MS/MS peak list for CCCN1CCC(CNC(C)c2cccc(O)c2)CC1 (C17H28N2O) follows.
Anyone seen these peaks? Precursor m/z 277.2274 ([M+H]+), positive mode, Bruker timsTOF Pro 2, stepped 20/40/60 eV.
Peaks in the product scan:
140.145: 100 | 121.066: 27 | 277.228: 9 | 77.040: 9 | 103.055: 9 |
98.097: 7 | 91.055: 6 | 93.071: 4 | 157.171: 3
Collision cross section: 163.9
